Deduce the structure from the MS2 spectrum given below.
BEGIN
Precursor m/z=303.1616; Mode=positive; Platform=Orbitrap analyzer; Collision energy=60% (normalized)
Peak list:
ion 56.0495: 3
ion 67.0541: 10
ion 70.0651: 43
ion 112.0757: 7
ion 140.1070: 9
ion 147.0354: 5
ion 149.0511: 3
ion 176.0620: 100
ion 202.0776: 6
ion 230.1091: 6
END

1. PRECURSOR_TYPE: [M+H]+
2. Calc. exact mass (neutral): 302.1543
3. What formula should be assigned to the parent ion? C16H20FN4O+
4. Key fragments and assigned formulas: 230.1091 C13H13FN3+; 202.0776 C11H9FN3+; 176.0620 C9H7FN3+; 147.0354 C8H4FN2+; 140.1070 C8H14NO+; 112.0757 C6H10NO+; 70.0651 C4H8N+; 67.0541 C5H7+
5. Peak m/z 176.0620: C9H7FN3+
6. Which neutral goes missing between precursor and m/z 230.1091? C3H7NO
7. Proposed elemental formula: C16H19FN4O
8. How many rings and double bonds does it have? 9
9. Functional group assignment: amide, aniline nitrogen, benzene ring, piperidine, pyrimidine, aryl fluoride
10. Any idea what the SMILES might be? O=C(C)N(C)C1CCN(c2ncnc3cc(F)ccc23)CC1
